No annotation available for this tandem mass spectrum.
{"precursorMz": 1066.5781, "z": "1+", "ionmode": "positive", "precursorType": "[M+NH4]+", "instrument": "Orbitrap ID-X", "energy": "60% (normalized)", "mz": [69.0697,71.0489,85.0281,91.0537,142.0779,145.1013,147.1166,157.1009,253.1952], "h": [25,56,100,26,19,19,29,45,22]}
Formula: C51H84O22
Np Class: Terpenoids; Steroids; Furostane steroids
Smiles: CC(CCC1(O)OC2CC3C4CC=C5CC(OC6OC(CO)C(OC7OC(C)C(O)C(O)C7O)C(O)C6OC6OC(C)C(O)C(O)C6O)CCC5(C)C4CCC3(C)C2C1C)COC1OC(CO)C(O)C(O)C1O
